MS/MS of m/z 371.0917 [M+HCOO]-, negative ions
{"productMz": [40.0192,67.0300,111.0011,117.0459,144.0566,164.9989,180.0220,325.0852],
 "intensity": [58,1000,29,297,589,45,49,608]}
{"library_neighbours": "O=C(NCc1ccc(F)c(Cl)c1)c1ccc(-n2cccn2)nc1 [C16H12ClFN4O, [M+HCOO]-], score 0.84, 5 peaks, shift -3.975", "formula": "C17H15ClN4O", "fragments": "325.0852 C17H14ClN4O-; 144.0566 C8H6N3-; 67.0300 C3H3N2-", "groups": "amide; benzene ring; pyridine; pyrazole; aryl chloride", "smiles": "CC(NC(=O)c1ccc(-n2cccn2)nc1)c1ccc(Cl)cc1", "instrument": "Orbitrap ID-X, MSn scans merged into one pseudo-MS2", "collision_energy": "merged NCE 15/20/40/60"}
